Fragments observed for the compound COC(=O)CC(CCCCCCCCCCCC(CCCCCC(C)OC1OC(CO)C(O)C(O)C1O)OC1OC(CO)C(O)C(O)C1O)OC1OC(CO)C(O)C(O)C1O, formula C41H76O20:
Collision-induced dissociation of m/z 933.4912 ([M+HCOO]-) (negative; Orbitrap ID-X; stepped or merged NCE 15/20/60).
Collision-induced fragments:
#m/z	intensity
675.394	220
113.024	332
101.024	482
89.024	176
85.029	782
83.014	187
73.029	197
71.013	1000
59.013	597
